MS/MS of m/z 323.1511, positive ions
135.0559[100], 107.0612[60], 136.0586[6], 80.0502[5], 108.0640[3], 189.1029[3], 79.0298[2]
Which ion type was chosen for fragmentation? [M+H]+. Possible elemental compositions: C15H27FO2S2 (+0.5 ppm), C7H21ClF2N8O2 (-1.8 ppm), C18H18N4O2 (+2.6 ppm); 39 CHNOPSFCl formulas within 10 ppm. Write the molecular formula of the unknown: C18H18N4O2. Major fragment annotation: 135.0559 C7H7N2O+; 107.0612 C6H7N2+. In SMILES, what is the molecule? Cc1coc(-c2cc(NC(=O)CCc3ccncn3)ccc2C)n1. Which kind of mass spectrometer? Bruker timsTOF Pro 2. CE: 20/40/60 eV combined. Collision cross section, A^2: 182.9.
